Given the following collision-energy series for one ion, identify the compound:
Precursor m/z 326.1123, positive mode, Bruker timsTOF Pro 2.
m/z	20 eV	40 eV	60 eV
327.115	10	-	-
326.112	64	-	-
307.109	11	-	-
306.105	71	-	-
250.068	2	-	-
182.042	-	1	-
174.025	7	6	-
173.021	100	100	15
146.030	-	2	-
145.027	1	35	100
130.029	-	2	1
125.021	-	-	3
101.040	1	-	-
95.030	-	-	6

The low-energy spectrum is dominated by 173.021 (C8H4F3O+), the high-energy spectrum by 145.027 (C7H4F3+).
- Adduct: [M+H]+
- Which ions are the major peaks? 306.105 C15H14F2N3O2+; 173.021 C8H4F3O+; 145.027 C7H4F3+
- Elemental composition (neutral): C15H14F3N3O2
- Any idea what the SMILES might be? Cc1noc(C2CCN(C(=O)c3ccccc3C(F)(F)F)C2)n1
